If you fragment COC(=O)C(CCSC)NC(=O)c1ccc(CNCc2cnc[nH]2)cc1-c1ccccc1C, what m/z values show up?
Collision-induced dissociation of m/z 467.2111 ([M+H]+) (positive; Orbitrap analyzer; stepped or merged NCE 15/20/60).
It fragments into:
Weak (up to 5%):
195.0808 [C14H11O+], 209.0964 [C15H13O+], 339.1708 [C20H23N2O3+], 467.2115 [C25H31N4O3S+]
Medium (5 to 30%):
81.0446 [C4H5N2+], 135.0442, 178.0779 [C14H10+], 179.0858 [C14H11+], 195.1045, 208.0764 [C14H10NO+], 218.0969 [C16H12N+], 304.1454 [C19H18N3O+]
Strong (over 30%):
194.0966 [C14H12N+], 207.0808 [C15H11O+], 224.1075 [C15H14NO+], 387.1747 [C21H27N2O3S+]
